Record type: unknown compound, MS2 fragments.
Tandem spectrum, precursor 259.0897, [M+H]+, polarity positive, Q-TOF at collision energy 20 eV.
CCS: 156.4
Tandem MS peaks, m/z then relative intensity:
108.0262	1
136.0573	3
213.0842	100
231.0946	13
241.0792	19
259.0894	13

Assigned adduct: [M+H]+. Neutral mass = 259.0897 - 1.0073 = 258.0824 Da.
For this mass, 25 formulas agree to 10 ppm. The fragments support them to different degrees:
C13H16ClFO2 +0.5 ppm, 97%
C12H16FO3P +1.2 ppm, 97%
C6H18N4O3S2 +1.5 ppm, 97%
C11H12F2N2O3 +3.2 ppm, 100%
C15H15O2P +5.6 ppm, 97%
Result: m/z 136.0573 explained (C5H8F2NO+, C11H12F2N2O3); not explained (C15H15O2P).
Fragment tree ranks C11H12F2N2O3 first (+3.2 ppm, RDBE 6).
My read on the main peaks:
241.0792 C11H11F2N2O2+, loss of water (H2O)
231.0946 C10H13F2N2O2+, loss of carbon monoxide (CO)
213.0842 C10H11F2N2O+, loss of formic acid (or H2O + CO) (CH2O2)
Parts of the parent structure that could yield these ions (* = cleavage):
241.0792 *C(=O)c1cc(C(=O)N(CC)CC(F)F)ccn1
213.0842 *c1cc(C(=O)N(CC)CC(F)F)ccn1
Matched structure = 4-[(2,2-difluoroethyl)(ethyl)carbamoyl]pyridine-2-carboxylic acid, C11H12F2N2O3, CCN(CC(F)F)C(=O)c1ccnc(C(=O)O)c1
